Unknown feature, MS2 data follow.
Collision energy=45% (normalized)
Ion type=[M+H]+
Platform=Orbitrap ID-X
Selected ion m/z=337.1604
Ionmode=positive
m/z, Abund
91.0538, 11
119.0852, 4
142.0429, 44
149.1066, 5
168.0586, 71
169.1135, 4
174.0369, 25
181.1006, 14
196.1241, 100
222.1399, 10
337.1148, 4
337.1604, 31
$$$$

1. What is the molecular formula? C15H21FN6S
2. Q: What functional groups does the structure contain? aniline nitrogen; piperazine; pyrimidine; aryl fluoride
3. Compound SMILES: Cc1nnc(N2CCN(c3ncnc(C(C)(C)C)c3F)CC2)s1
